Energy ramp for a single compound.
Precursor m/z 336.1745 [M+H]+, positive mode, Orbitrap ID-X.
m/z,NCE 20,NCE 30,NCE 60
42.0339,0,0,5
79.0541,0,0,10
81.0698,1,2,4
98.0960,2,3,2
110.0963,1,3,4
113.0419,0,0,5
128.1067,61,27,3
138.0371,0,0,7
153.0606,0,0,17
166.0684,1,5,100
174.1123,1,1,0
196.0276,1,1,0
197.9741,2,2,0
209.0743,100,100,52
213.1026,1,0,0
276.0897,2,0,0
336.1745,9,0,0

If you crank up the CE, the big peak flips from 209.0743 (C10H13N2OS+) to 166.0684 (C9H12NS+).
- what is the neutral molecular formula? C17H25N3O2S
- Canonical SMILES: O=C(NCCc1nc2c(s1)CCCC2)N1CCC2(CCO2)CC1
